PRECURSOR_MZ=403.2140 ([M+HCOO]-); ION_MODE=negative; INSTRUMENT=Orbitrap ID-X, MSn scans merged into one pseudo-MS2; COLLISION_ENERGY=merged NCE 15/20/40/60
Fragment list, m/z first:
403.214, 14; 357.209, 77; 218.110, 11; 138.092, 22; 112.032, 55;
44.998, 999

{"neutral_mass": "358.2169", "fragments": "357.209 C20H26FN4O-, 112.032 C4H3FN3-", "neutral_losses": "CH2O2 (formic acid from the adduct) to 357.209", "formula": "C20H27FN4O", "smiles": "O=C(NC12CCCC1N(c1cc(F)ncn1)CCC2)C1CC2CCCC21"}
